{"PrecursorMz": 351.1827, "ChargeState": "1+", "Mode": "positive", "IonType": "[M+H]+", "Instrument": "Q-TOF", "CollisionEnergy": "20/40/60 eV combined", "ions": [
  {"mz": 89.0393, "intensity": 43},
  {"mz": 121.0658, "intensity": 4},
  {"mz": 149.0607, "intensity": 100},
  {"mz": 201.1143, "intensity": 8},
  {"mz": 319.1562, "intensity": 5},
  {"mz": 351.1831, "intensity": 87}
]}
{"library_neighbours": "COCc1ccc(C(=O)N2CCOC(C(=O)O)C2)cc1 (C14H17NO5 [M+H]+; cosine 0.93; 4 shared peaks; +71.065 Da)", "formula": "C20H22N4O2", "groups": "amide; methoxy; benzene ring; pyridine; piperidine", "smiles": "COCc1ccc(C(=O)N2CCC(c3nnc4ccccn34)CC2)cc1", "name": "1-[4-(methoxymethyl)benzoyl]-4-{[1,2,4]triazolo[4,3-a]pyridin-3-yl}piperidine"}
